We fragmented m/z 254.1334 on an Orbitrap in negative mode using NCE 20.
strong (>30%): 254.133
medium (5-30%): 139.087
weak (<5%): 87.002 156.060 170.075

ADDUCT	[M-H]-
CANDIDATE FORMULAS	C12H21N3OS (+0.6 ppm), C10H23FNO3P (+2.8 ppm), C9H19F2N3O3 (+4.8 ppm); 6 CHNOPSFCl formulas within 5 ppm
FORMULA	C12H21N3OS
FRAGMENTS	156.060 C6H10N3S-
SMILES	CC(C)(C)c1nsc(NCC2(O)CCCC2)n1
